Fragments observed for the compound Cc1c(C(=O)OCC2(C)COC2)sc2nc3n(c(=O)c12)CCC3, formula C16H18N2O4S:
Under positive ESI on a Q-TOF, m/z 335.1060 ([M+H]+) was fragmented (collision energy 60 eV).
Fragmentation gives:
peaks = {
    85.0110: 7.0,
    110.0071: 9.5,
    112.0221: 15.9,
    124.0220: 9.5,
    138.0012: 6.5,
    140.0174: 36.5,
    151.0338: (7.1, "C7H7N2S+"),
    152.0174: 24.3,
    164.0174: 9.4,
    164.0533: 8.3,
    165.9968: 6.5,
    179.0276: (12.0, "C8H7N2OS+"),
    184.0069: 22.0,
    196.0067: 21.0,
    205.0437: (26.6, "C10H9N2OS+"),
    207.0593: (94.8, "C10H11N2OS+"),
    208.0068: 7.5,
    233.0391: (7.4, "C11H9N2O2S+"),
    251.0489: (100.0, "C11H11N2O3S+"),
    253.0452: (8.5, "C14H9N2OS+")
}
CCS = 181.7
